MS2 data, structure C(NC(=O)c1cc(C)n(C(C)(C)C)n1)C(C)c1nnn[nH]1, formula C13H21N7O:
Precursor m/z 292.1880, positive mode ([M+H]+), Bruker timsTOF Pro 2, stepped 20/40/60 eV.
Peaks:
109.0401 100 [C5H5N2O+]; 166.0978 22 [C8H12N3O+]; 236.1260 13 [C9H14N7O+];
100.0871 11; 208.1200 7; 108.0563 3 [C5H6N3+];
149.0714 3 [C8H9N2O+]; 292.1877 3 [C13H22N7O+]
Collision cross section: 174.6
